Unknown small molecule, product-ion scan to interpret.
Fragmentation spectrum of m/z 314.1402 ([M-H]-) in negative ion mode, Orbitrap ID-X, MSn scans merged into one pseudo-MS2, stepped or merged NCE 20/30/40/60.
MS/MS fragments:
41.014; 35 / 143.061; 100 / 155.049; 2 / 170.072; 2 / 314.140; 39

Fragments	143.061 C9H7N2-; 41.014 CHN2-
Formula	C19H17N5
Smiles	CC(N=C(NC#N)Nc1cccc2ncccc12)c1ccccc1
